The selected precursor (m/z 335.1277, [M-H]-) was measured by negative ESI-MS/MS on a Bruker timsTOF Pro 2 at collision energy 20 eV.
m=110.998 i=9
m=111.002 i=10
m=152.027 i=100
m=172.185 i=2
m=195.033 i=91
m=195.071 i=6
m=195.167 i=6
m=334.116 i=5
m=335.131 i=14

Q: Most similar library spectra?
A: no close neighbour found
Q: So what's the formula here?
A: C16H21ClN4O2
Q: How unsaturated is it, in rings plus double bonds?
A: 8
Q: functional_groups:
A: methoxy; urea; benzene ring; pyrazole; aryl chloride
Q: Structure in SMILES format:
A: COCC(NC(=O)NCCc1ccnn1C)c1ccc(Cl)cc1
